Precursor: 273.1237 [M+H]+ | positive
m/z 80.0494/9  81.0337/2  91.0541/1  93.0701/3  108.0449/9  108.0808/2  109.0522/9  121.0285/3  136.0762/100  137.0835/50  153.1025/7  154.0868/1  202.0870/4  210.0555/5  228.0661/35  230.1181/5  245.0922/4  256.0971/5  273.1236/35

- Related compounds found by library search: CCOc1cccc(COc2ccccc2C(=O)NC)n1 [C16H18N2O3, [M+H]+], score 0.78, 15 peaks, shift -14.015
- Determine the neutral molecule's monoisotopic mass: 272.1161
- Which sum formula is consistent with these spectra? C15H16N2O3
- Interpreted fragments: 256.0971 C15H14NO3+, 228.0661 C13H10NO3+, 210.0555 C13H8NO2+, 137.0835 C8H11NO+, 136.0762 C8H10NO+, 109.0522 C6H7NO+, 108.0449 C6H6NO+, 80.0494 C5H6N+
- Assigned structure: CCOc1cccc(COc2ccc(C(N)=O)cc2)n1
- MS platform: Bruker timsTOF Pro 2
- Which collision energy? 20 eV
- Collision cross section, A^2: 167.7
